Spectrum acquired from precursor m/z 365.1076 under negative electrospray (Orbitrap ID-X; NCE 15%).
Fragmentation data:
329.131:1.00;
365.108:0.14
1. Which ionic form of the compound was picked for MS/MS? [M+Cl]-
2. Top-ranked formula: C18H19FN2O3
3. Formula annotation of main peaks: 329.131 C18H18FN2O3-
4. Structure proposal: O=C(Nc1ccc(=O)n(Cc2cccc(F)c2)c1)C1CCCOC1
